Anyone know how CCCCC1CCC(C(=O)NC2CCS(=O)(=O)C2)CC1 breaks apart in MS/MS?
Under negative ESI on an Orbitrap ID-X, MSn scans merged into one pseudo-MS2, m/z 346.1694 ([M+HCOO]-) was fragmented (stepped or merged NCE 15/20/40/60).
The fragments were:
strong (>30%): 63.9623 300.1635 78.9858
medium (5-30%): 44.9977 182.1550 117.0017 74.9910 41.9984
weak (<5%): 236.2020 224.1656 64.9702 208.1706
